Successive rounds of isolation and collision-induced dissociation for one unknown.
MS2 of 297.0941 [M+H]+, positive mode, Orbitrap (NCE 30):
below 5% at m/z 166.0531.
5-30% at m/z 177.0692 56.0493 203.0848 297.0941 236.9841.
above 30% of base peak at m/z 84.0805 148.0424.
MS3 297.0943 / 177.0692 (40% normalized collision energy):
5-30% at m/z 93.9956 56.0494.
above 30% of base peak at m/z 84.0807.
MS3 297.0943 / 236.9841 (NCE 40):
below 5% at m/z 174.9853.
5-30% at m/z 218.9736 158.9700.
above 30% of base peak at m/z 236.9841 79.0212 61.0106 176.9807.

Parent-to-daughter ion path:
C10H21N2O4S2+, minus C4H8O2S gives C6H13N2O2S+
{"formula": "C10H20N2O4S2", "smiles": "CCS(=O)(=O)C1CN(S(=O)(=O)N2CCCCC2)C1"}
